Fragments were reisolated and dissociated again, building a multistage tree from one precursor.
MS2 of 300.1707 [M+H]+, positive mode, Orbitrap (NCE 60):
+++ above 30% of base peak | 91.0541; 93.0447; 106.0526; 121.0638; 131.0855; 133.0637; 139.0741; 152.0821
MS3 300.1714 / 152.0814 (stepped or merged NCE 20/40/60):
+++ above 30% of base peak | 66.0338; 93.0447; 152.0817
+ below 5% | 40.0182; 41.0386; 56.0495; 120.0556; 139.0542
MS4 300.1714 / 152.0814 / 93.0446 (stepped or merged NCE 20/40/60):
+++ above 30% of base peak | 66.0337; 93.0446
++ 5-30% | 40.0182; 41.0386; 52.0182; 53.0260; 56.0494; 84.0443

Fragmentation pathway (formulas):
C17H22N3O2+, minus C10H12O gives C7H10N3O+, minus C2H5NO gives C5H5N2+
1. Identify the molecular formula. C17H21N3O2
2. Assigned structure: COCc1cc(N2CCC(c3ccccc3OC)C2)ncn1
